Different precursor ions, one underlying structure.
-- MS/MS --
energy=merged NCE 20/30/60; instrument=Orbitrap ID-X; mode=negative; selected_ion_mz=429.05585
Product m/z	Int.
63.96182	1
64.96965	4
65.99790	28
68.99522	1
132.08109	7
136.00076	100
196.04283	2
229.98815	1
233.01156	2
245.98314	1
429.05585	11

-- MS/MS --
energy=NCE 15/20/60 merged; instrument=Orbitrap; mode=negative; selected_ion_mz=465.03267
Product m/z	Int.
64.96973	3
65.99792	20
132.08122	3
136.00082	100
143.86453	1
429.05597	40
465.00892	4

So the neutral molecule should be 430.0631 from 429.05585 as [M-H]-, 430.0633 from 465.03267 as [M+Cl]-.
Q: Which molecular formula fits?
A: C18H17F3N2O3S2
Q: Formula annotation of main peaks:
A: from the [M+Cl]- precursor, 429.05597 C18H16F3N2O3S2-; 132.08122 C9H10N-; 65.99792 C3NO-
Q: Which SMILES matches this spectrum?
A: Cc1sc(-c2cc(C(F)(F)F)on2)cc1S(=O)(=O)NCC(C)c1ccccc1
